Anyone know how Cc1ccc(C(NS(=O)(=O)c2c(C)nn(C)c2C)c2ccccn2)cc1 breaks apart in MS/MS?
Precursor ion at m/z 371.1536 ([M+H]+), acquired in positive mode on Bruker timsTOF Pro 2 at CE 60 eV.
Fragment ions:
{"mz_values": [166.0655,167.0737,180.0814,181.0890,182.0966],
 "intensity_values": [2.1,100.0,2.8,6.0,11.0]}
CCS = 187.8
